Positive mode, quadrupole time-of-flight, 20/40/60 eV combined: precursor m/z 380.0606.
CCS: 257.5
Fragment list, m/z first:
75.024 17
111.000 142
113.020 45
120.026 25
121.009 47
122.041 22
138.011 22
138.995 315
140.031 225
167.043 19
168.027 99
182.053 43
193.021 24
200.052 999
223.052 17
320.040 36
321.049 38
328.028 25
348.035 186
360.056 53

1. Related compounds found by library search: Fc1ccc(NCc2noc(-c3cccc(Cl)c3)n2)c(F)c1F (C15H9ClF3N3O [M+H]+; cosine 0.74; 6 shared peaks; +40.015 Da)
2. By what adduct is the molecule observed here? [M+H]+
3. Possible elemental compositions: C17H12ClF2N3O3 (-0.5 ppm), C14H16Cl2F5NO (+1.1 ppm), C11H10N9O5P (-2.4 ppm), C16H17Cl2F2NO3 (-5.4 ppm), C18H10ClF4N3 (+8.9 ppm); 158 CHNOPSFCl formulas within 10 ppm
4. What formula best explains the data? C17H12ClF2N3O3
5. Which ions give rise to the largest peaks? 360.056 C17H12ClFN3O3+; 348.035 C16H9ClF2N3O2+; 200.052 C9H8F2NO2+; 168.027 C8H4F2NO+; 140.031 C7H4F2N+
6. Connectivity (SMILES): COC(=O)c1cc(NCc2noc(-c3cccc(Cl)c3)n2)c(F)cc1F
7. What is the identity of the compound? methyl 5-({[5-(3-chlorophenyl)-1,2,4-oxadiazol-3-yl]methyl}amino)-2,4-difluorobenzoate
